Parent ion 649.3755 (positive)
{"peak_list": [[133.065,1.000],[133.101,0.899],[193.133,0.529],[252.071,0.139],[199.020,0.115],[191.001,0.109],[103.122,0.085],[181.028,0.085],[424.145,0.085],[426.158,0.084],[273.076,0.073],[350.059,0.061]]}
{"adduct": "[2M+H]+", "neutral_mass": "324.1838", "formula": "C20H24N2O2", "fragments": "133.101 C10H13+; 133.065 C9H9O+", "smiles": "Cc1ccc(CCNC(=O)NC2c3ccccc3CC2O)c(C)c1", "name": "1-[2-(2,4-dimethylphenyl)ethyl]-3-[(1S,2R)-2-hydroxy-2,3-dihydro-1H-inden-1-yl]urea", "instrument": "Bruker timsTOF Pro 2", "collision_energy": "60 eV", "ccs": "243.8"}
